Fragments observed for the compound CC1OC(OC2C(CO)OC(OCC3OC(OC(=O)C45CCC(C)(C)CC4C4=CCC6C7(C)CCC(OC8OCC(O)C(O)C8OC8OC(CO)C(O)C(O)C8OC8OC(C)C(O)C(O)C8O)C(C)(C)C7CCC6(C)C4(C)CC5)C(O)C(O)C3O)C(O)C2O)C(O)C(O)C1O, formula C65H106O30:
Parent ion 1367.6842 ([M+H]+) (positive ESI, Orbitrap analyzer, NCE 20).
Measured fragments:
Mz=83.0488; relInt=21
Mz=85.0281; relInt=72
Mz=97.0280; relInt=22
Mz=111.0438; relInt=59
Mz=127.0385; relInt=20
Mz=129.0543; relInt=100
Mz=145.0493; relInt=38
Mz=147.0650; relInt=65
Mz=225.0761; relInt=34
Mz=239.0913; relInt=27
Mz=243.0863; relInt=29
Mz=255.0864; relInt=24
Mz=257.1020; relInt=23
Mz=273.0970; relInt=67
Mz=275.1126; relInt=22
Mz=279.1079; relInt=86
Mz=293.1236; relInt=87
Mz=295.1025; relInt=31
Mz=309.1184; relInt=88
Mz=439.3575; relInt=39
